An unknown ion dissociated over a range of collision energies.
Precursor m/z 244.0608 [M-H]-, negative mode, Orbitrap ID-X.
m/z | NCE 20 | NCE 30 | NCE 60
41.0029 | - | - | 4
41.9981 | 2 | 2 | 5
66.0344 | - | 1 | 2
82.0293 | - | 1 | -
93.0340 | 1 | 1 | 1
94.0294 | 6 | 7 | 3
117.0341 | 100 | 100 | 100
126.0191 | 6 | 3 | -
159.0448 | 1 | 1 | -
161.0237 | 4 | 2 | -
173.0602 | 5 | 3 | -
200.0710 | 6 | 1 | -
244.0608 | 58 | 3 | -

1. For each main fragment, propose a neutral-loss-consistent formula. 117.0341 C8H5O-
2. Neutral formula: C13H11NO4
3. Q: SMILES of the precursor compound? O=C(NC1(C(=O)O)CC1)c1cc2ccccc2o1
